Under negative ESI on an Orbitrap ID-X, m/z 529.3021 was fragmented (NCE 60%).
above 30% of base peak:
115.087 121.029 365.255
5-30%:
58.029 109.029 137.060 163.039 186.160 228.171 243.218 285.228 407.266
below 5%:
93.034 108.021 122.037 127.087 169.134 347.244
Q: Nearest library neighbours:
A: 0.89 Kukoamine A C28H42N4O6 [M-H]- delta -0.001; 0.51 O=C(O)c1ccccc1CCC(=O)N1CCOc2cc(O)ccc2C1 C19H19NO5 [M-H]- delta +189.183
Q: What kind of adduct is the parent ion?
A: [M-H]-
Q: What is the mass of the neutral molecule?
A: 530.3104
Q: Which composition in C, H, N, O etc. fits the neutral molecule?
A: C28H42N4O6
Q: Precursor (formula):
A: C28H41N4O6-
Q: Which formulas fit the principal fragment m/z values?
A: 365.255 C19H33N4O3-; 121.029 C7H5O2-; 115.087 C5H11N2O-
Q: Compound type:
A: Benzenoids / Phenols
Q: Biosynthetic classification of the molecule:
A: Alkaloids / Ornithine alkaloids / Polyamines
Q: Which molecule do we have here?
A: Kukoamine B
Q: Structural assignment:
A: C(=O)(CCc1ccc(O)c(O)c1)N(CCCN)CCCCNCCCNC(=O)CCc1ccc(O)c(O)c1
